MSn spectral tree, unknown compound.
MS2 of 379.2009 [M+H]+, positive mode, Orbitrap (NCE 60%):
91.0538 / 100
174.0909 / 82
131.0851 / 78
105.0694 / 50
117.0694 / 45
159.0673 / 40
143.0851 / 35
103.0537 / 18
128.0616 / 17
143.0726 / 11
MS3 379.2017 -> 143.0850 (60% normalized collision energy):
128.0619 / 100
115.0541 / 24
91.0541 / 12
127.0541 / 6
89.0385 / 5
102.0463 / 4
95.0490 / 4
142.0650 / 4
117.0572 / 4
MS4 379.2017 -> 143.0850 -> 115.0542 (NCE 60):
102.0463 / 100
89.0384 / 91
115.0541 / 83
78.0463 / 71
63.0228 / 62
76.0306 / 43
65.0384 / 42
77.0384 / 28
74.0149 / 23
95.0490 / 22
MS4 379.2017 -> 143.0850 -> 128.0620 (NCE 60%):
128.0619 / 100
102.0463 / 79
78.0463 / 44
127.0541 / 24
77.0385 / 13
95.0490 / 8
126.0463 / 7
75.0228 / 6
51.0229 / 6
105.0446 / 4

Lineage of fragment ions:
C23H27N2O3+ -(C12H16N2O3)-> C11H11+ -(C2H4)-> C9H7+
C23H27N2O3+ -(C12H16N2O3)-> C11H11+ -(CH3)-> C10H8+
Neutral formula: C23H26N2O3
Tentative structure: COc1ccc2[nH]cc(CCNC(=O)C3(c4ccccc4)CCOCC3)c2c1
Best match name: N-[2-(5-methoxy-1H-indol-3-yl)ethyl]-4-phenyltetrahydro-2H-pyran-4-carboxamide
